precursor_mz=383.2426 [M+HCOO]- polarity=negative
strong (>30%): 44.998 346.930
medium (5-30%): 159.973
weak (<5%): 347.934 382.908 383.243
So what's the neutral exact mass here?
338.2457
Possible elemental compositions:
C15H35ClN4O2 (-1.4 ppm), C18H36F2OS (-3.2 ppm), C18H33F3O2 (+3.3 ppm), C20H34O4 (-3.9 ppm), C16H30N6O2 (+4.1 ppm); 8 CHNOPSFCl formulas within 5 ppm
What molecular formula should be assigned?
C20H34O4
What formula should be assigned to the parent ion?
C21H35O6-
Instrument:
Orbitrap ID-X
CE:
15% (normalized)
